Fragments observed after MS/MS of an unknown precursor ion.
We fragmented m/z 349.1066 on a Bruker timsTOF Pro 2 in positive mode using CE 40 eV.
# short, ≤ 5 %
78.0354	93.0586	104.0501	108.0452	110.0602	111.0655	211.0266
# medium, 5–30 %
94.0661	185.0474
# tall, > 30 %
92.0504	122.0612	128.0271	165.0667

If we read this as [M+H]+, the neutral should be 349.1066 - 1.0073 = 348.0993 Da.
Got 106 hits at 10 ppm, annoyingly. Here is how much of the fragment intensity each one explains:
C11H14F2N6O5 -0.1 ppm, 100%
C16H17ClN4O3 +1.2 ppm, 100%
C15H17N4O4P +1.7 ppm, 100%
C14H13FN6O4 +3.1 ppm, 100%
The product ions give C16H17ClN4O3 and C11H14F2N6O5 the same support; formula: C16H17ClN4O3 (+1.2 ppm, RDBE 10).
Explaining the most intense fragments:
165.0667 C8H9N2O2+, loss of C8H9ClN2O
128.0271 C6H7ClN+, loss of C10H11N3O3
122.0612 C7H8NO+, loss of C9H10ClN3O2
94.0661 C6H8N+, loss of C10H10ClN3O3
92.0504 C6H6N+, loss of C10H12ClN3O3
Fragment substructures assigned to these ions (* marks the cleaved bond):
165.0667 *C(=O)NCc1cccnc1OC
128.0271 *Nc1ccc(Cl)cc1
122.0612 *Cc1cccnc1OC
The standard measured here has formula C16H17ClN4O3 and structure COc1ncccc1CNC(=O)NCC(=O)Nc1ccc(Cl)cc1.
